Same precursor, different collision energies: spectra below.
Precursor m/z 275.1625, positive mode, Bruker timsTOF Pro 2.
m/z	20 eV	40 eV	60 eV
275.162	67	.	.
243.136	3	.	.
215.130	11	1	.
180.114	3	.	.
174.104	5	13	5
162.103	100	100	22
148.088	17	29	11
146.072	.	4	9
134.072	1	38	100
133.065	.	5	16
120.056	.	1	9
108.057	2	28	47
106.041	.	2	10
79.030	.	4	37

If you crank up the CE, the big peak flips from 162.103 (C9H12N3+) to 134.072 (C7H8N3+).
Precursor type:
[M+H]+
Write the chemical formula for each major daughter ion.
162.103 C9H12N3+; 148.088 C8H10N3+; 134.072 C7H8N3+; 108.057 C5H6N3+; 106.041 C5H4N3+; 79.030 C4H3N2+
Which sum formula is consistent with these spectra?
C13H18N6O
Structure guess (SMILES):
COCc1n[nH]c(C2CCCCN2c2ncccn2)n1
